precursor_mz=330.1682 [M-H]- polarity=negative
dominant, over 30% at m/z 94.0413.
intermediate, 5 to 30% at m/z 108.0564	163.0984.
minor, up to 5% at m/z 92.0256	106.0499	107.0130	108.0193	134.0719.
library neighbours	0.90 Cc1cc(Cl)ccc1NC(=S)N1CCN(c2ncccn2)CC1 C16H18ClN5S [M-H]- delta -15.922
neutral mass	331.1757
candidate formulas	C15H21N7O2 (-0.6 ppm), C10H24F3N7S (-3.4 ppm), C15H23F6N (+6.1 ppm), C15H26FN3O2S (+7.5 ppm); 31 CHNOPSFCl formulas within 10 ppm
formula	C15H21N7O2
fragments	163.0984 C8H11N4-; 134.0719 C7H8N3-; 108.0564 C5H6N3-; 94.0413 C4H4N3-; 92.0256 C4H2N3-
smiles	c1ccnc(N2CCN(C(=O)Nc3cnn(CCOC)c3)CC2)n1
instrument	Bruker timsTOF Pro 2
collision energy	60 eV
ccs	190.5
